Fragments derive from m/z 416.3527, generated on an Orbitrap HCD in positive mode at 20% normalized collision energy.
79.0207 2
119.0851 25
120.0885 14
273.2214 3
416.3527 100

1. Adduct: [M+H]+
2. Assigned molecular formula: C27H45NO2
3. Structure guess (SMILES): CC1CCC2(NC1)OC1CC3C4CCC5CC(O)CCC5(C)C4CCC3(C)C1C2C
4. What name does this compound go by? Tomatidine
5. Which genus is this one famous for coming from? Solanum
